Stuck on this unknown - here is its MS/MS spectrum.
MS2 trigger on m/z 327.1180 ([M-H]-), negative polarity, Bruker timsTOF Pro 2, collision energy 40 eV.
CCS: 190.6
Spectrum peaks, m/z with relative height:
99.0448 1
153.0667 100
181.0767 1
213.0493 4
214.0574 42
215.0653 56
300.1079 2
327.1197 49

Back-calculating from [M-H]-, 327.1180 + 1.0073 yields a neutral mass of 328.1253 Da.
Elemental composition C18H20N2O2S (+2.2 ppm, RDBE 10), picked from 60 formulas within 10 ppm.
Diagnostic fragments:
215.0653 C12H11N2S-, loss of C6H8O2
214.0574 C12H10N2S-, loss of C6H9O2
213.0493 C12H9N2S-, loss of C6H10O2
The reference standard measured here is N-[4-(2,3-dihydro-1H-inden-5-yl)-1,3-thiazol-2-yl]oxane-3-carboxamide, C18H20N2O2S, O=C(Nc1nc(-c2ccc3c(c2)CCC3)cs1)C1CCCOC1.
